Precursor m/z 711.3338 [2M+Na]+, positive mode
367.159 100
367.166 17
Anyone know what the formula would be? C17H23F3N2O2. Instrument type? Bruker timsTOF Pro 2. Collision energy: 40 eV. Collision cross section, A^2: 247.7.
